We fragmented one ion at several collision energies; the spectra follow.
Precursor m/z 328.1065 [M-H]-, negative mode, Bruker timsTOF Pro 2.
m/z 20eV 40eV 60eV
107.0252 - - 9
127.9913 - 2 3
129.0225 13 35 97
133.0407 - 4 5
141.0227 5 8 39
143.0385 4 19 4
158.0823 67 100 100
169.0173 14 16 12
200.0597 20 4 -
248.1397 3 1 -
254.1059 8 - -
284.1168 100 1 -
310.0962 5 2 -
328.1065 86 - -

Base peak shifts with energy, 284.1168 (C13H19ClN3O2-) first, then 158.0823 (C7H12NO3-) at the top of the ramp.
Fragments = 284.1168 C13H19ClN3O2-; 200.0597 C8H11ClN3O-; 169.0173 C7H6ClN2O-; 158.0823 C7H12NO3-; 143.0385 C6H8ClN2-; 141.0227 C6H6ClN2-; 129.0225 C5H6ClN2-
Formula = C14H20ClN3O4
Smiles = Cc1nn(CC(=O)N(CC(=O)O)C2CCOCC2)c(C)c1Cl
